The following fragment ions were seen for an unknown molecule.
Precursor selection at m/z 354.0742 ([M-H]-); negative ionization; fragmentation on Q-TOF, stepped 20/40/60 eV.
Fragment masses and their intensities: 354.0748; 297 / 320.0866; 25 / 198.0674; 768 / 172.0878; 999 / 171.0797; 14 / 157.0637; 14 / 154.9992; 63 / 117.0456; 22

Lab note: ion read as [M-H]-, so M = 354.0742 + 1.0073 = 355.0815 Da.
Taking C18H17N3OS2 from the 111 candidates at 10 ppm (+0.5 ppm error, RDBE 12).
Observed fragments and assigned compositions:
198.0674 C11H8N3O-, loss of C7H8S2
172.0878 C10H10N3-, loss of C8H6OS2
154.9992 C7H7S2-, loss of C11H9N3O
Product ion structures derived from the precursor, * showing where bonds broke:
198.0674 *C(=O)Nc1ccccc1-c1nc(C)c[nH]1
172.0878 *Nc1ccccc1-c1nc(C)c[nH]1
154.9992 *C1SCCc2sccc21
The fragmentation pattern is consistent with S1CCc2sccc2C1C(=O)Nc1ccccc1-c1nc(C)c[nH]1, formula C18H17N3OS2.
